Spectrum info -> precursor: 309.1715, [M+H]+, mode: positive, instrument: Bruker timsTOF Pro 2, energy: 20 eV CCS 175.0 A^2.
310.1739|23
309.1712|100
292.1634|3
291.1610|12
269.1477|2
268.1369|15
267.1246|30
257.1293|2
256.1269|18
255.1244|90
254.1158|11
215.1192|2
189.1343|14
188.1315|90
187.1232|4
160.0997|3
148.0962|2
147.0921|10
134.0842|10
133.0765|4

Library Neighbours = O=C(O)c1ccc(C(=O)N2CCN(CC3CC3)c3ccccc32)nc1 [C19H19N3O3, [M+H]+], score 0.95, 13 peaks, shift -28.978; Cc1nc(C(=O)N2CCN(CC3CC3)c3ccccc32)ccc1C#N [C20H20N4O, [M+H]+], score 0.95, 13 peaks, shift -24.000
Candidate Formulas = C18H20N4O (+1.7 ppm), C12H22F2N4O3 (-5.8 ppm), C17H24O5 (+6.0 ppm), C14H26ClFN2O2 (-8.0 ppm); 24 CHNOPSFCl formulas within 10 ppm
Formula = C18H20N4O
Smiles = Cc1nccc(C(=O)N2CCN(CC3CC3)c3ccccc32)n1
